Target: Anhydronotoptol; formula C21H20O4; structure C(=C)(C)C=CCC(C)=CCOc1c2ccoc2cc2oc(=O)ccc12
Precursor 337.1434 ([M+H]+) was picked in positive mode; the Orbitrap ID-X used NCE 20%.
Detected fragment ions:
- ABUNDANT (>30%): 203.0337 [C11H7O4+]
- LESS ABUNDANT (5-30%): 93.0692 [C7H9+], 107.0849 [C8H11+], 109.1005 [C8H13+], 163.0385, 187.1116, 337.1447 [C21H21O4+]
- LOW ABUNDANCE (<5%): 67.0537 [C5H7+], 135.1162 [C10H15+], 203.0696, 269.0814 [C16H13O4+], 281.0825
